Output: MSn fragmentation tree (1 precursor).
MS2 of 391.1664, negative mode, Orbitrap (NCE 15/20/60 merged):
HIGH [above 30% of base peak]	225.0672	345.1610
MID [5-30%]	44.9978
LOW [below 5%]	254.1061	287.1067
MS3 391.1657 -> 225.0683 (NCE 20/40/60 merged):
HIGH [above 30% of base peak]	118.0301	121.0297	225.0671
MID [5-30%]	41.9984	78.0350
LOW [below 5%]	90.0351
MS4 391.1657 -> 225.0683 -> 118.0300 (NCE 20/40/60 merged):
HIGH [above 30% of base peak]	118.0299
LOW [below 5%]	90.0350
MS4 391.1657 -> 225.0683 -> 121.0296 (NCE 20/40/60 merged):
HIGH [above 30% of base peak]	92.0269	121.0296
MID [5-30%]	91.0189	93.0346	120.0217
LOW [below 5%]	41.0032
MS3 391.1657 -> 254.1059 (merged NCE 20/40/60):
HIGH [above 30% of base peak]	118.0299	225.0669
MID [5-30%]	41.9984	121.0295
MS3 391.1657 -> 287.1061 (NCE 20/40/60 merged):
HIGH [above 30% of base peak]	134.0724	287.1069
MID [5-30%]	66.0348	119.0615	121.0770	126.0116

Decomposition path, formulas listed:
C23H23N2O4- -(C10H14O2)-> C13H9N2O2- -(C6H5NO)-> C7H4NO-
C23H23N2O4- -(C8H9O2)-> C15H14N2O2-
Adduct	[M+HCOO]-
Formula	C22H22N2O2
Smiles	CCOc1ccc(C(Cc2ccccc2)NC(=O)c2ccncc2)cc1
